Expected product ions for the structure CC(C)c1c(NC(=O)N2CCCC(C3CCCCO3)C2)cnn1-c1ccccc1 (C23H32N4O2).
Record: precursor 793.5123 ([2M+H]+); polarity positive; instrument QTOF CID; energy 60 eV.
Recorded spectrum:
Mass;abundance;ion
151.113;4;C10H15O+
152.144;4;C10H18N+
168.139;3;C10H18NO+
170.155;32;C10H20NO+
178.124;2;C11H16NO+
196.134;29;C11H18NO2+
228.114;90;C13H14N3O+
397.261;100;C23H33N4O2+
CCS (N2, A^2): 290.1
